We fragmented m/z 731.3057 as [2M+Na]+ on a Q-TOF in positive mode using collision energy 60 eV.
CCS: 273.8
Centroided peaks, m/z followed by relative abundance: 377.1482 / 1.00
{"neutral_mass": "354.1580", "formula": "C20H22N2O4", "precursor_ion": "C40H44N4NaO8+", "fragments": "377.1482 C20H22N2NaO4+"}
